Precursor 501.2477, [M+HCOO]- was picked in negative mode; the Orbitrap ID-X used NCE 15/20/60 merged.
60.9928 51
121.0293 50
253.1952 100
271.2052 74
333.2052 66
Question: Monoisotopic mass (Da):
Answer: 456.2512
Question: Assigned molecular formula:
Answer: C27H36O6
Question: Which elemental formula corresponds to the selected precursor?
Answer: C28H37O8-
Question: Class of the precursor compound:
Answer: Lipids and lipid-like molecules > Prenol lipids > Diterpenoids
Question: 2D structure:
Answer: C=C1C(O)C(OC(=O)c2ccccc2)C2C(C)(C(=O)O)CCCC2(C)C1CCC(C)=CCO
